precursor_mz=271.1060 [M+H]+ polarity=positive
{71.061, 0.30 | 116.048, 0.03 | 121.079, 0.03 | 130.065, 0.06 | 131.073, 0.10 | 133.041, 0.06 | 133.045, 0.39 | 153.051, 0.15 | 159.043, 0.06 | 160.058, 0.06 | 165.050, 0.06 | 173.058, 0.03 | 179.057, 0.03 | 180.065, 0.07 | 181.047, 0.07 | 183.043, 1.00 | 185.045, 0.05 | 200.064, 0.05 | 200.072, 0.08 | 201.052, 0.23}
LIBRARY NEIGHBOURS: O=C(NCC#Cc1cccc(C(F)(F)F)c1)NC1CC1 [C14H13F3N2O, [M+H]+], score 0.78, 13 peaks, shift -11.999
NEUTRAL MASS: 270.0980
FORMULA: C13H13F3N2O
FRAGMENTS: 183.043 C10H6F3+, 153.051 C9H7F2+, 133.045 C9H6F+, 131.073 C9H9N+, 130.065 C9H8N+, 71.061 C3H7N2+
GROUPS: urea, benzene ring, trifluoromethyl, alkyne
SMILES: CCNC(=O)NCC#Cc1cccc(C(F)(F)F)c1
INSTRUMENT: Bruker timsTOF Pro 2
COLLISION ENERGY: 40 eV
CCS: 161.5
